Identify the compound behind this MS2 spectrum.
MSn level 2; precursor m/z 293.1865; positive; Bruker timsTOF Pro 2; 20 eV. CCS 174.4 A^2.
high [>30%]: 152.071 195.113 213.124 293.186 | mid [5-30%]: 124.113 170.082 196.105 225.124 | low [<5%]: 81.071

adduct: [M+H]+
formula: C16H24N2O3
name: 2-cyclobutyl-4-[5-methyl-2-(propan-2-yl)-1,3-oxazole-4-carbonyl]morpholine
smiles: Cc1oc(C(C)C)nc1C(=O)N1CCOC(C2CCC2)C1
